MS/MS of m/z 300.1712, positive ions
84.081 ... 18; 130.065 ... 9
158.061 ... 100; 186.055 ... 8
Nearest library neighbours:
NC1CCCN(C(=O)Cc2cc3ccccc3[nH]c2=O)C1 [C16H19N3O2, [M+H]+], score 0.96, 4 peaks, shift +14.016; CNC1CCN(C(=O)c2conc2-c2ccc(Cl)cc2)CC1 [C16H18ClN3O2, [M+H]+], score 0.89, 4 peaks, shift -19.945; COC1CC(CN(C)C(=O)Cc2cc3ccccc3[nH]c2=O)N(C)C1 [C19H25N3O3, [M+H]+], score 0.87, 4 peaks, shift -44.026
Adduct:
[M+H]+
Q: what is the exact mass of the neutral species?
299.1634
Formula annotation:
C17H21N3O2
Major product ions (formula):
186.055 C11H8NO2+, 158.061 C10H8NO+, 130.065 C9H8N+, 84.081 C5H10N+
Motif-indicating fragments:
84.081 = tetrahydropyridinium (piperidine type)
What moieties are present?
amide, secondary amine, benzene ring, pyridine, piperidine
Report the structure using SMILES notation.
CNC1CCCN(C(=O)Cc2cc3ccccc3[nH]c2=O)C1
Q: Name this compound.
3-{2-[3-(methylamino)piperidin-1-yl]-2-oxoethyl}-1,2-dihydroquinolin-2-one
Which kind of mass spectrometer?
Bruker timsTOF Pro 2
Which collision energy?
40 eV
CCS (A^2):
169.3
